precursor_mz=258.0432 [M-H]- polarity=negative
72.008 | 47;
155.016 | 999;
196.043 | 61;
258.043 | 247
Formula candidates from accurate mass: C7H11F2NO7 (+0.5 ppm), C13H10ClN3O (-2.9 ppm), C10H13NO5S (-3.7 ppm); 14 CHNOPSFCl formulas within 5 ppm. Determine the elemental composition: C10H13NO5S. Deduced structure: Cc1cccc(S(=O)(=O)NC(CO)C(=O)O)c1. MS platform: Orbitrap ID-X. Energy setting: NCE 20.
